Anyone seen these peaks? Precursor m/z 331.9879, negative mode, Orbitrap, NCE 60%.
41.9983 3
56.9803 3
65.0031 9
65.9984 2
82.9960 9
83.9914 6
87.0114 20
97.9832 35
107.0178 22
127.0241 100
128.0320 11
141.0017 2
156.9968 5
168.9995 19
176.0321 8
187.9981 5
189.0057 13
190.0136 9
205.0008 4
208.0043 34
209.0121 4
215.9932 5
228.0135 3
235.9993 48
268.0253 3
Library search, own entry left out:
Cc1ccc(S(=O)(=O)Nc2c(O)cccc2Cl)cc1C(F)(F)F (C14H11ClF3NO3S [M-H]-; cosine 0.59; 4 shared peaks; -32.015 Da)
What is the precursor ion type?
[M-H]-
Possible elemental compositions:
C11H9Cl2F4NO2 (+1.6 ppm), C8H8F4N3O3PS (-2.5 ppm), C12H9F2NO4S2 (+3.2 ppm); 43 CHNOPSFCl formulas within 5 ppm
What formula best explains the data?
C12H9F2NO4S2
Proposed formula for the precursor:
C12H8F2NO4S2-
Q: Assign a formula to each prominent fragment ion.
128.0320 C6H4F2N-, 97.9832 C4H2OS-, 87.0114 C6HN-, 82.9960 C4H3S-
Molecular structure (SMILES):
COC(=O)c1sccc1S(=O)(=O)Nc1cc(F)ccc1F
Name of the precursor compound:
methyl 3-[(2,5-difluorophenyl)sulfamoyl]thiophene-2-carboxylate
